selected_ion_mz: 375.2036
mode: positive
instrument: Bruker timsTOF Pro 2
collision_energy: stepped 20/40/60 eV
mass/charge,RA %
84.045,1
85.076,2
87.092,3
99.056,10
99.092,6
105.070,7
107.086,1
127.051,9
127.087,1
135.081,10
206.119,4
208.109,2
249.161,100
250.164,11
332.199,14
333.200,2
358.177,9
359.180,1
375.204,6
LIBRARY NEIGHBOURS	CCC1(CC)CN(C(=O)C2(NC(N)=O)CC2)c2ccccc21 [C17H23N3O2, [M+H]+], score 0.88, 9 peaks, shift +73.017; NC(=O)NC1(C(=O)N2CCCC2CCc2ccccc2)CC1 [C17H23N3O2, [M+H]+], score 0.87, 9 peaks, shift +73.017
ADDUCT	[M+H]+
CANDIDATE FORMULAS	C19H26N4O4 (+2.5 ppm), C15H30F3N2O3P (+4.6 ppm), C14H27ClN8O2 (+4.7 ppm), C13H27N8O3P (+5.2 ppm), C12H31FN6O2S2 (+7.8 ppm); 61 CHNOPSFCl formulas within 10 ppm
FORMULA	C19H26N4O4
FRAGMENTS	358.177 C19H24N3O4+; 332.199 C18H26N3O3+; 249.161 C14H21N2O2+; 135.081 C9H11O+; 127.051 C5H7N2O2+; 105.070 C8H9+; 99.092 C5H11N2+; 99.056 C4H7N2O+
GROUPS	amide; urea; benzene ring; piperazine
SMILES	Cc1cc(C)cc(OCC(=O)N2CCN(C(=O)C3(NC(N)=O)CC3)CC2)c1
NAME	(1-{4-[2-(3,5-dimethylphenoxy)acetyl]piperazine-1-carbonyl}cyclopropyl)urea
